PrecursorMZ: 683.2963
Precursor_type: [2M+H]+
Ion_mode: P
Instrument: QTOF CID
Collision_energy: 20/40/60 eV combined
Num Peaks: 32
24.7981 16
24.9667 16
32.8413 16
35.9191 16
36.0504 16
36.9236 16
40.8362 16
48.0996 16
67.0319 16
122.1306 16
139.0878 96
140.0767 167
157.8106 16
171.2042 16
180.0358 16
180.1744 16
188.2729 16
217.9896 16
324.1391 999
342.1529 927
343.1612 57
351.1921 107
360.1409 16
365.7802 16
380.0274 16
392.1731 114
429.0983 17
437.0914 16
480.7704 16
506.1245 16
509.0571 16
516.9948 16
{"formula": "C17H21F2NO4", "groups": "carboxylic acid; amide; benzene ring; aryl fluoride", "smiles": "O=C(CCc1cccc(F)c1F)NCC(C(=O)O)C1CCOCC1"}
